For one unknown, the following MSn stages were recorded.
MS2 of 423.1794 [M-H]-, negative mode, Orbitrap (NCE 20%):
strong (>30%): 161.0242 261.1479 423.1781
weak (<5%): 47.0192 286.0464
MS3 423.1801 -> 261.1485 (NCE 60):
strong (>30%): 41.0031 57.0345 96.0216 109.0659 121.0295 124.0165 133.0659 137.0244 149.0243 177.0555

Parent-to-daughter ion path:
C25H27O6- -(C9H6O3)-> C16H21O3-
FORMULA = C25H28O6
CLASS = Isoflavans
SMILES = CC(C)=CCc1c(O)c(CC=C(C)C)c2c(c1O)C(=O)C(c1ccc(O)cc1O)CO2
NAME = Orientanol E
REPORTED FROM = Erythrina variegata, Erythrina addisoniae
